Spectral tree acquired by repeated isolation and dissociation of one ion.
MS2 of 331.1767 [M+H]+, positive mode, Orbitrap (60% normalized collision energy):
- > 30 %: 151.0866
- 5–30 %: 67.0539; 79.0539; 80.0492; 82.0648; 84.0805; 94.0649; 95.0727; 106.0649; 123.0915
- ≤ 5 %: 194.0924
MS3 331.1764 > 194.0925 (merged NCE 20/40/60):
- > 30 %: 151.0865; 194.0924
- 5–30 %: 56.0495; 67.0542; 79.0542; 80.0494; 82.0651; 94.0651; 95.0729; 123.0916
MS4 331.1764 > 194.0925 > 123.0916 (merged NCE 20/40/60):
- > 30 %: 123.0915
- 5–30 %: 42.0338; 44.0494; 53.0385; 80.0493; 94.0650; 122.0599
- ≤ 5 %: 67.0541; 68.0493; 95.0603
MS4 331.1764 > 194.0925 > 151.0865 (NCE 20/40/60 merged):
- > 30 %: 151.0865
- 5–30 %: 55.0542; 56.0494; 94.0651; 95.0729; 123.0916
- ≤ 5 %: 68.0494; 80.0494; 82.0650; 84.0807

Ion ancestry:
C17H23N4O3+ -(C8H11NO)-> C9H12N3O2+ -(C2HNO2)-> C7H11N2+
C17H23N4O3+ -(C8H11NO)-> C9H12N3O2+ -(CHNO)-> C8H11N2O+
1. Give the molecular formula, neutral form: C17H22N4O3
2. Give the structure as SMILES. COc1ccc(C)cc1NC(=O)N1CCC(c2cc(N)on2)CC1
3. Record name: 4-(5-AMINO-1,2-OXAZOL-3-YL)-N-(2-METHOXY-5-METHYLPHENYL)PIPERIDINE-1-CARBOXAMIDE
